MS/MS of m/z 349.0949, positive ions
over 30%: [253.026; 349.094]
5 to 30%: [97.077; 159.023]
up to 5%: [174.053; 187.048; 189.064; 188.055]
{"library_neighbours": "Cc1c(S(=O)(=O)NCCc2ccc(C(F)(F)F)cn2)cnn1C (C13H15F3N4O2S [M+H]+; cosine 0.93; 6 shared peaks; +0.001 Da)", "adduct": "[M+H]+", "neutral_mass": "348.0868", "formula": "C13H15F3N4O2S", "precursor_ion": "C13H16F3N4O2S+", "rdbe": "7", "name": "1-ethyl-N-{2-[4-(trifluoromethyl)pyridin-2-yl]ethyl}-1H-pyrazole-4-sulfonamide", "smiles": "FC(F)(F)c1ccnc(CCNS(=O)(=O)c2cnn(CC)c2)c1", "instrument": "Bruker timsTOF Pro 2", "collision_energy": "20 eV", "ccs": "176.1"}
